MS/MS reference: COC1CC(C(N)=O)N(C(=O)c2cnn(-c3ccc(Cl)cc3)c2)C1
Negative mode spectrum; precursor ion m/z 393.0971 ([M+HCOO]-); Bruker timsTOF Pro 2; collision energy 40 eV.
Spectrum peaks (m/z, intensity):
big peaks (above 30% of base peak): 177.0228
mid-size peaks (5-30%): 220.0718 193.0611 126.0116
small peaks (below 5%): 145.0405
Collision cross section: 189.6
